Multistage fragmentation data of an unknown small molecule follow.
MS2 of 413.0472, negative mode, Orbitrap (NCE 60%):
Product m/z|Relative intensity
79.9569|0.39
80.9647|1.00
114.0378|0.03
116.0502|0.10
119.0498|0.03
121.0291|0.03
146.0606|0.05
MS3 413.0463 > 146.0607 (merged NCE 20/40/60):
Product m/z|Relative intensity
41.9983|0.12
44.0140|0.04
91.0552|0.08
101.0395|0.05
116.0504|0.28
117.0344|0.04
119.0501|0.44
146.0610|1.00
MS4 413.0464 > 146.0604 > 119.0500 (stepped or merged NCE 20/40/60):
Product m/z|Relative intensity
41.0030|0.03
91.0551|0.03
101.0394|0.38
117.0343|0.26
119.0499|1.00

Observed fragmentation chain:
C16H17N2O7S2- -(C7H9NO6S2)-> C9H8NO- -(CHN)-> C8H7O-
The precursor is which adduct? [M-H]-. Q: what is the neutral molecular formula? C16H18N2O7S2. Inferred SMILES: CC1(C)SC2C(NC(=O)C(c3ccccc3)S(=O)(=O)O)C(=O)N2C1C(=O)O. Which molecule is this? Sulbenicillin.
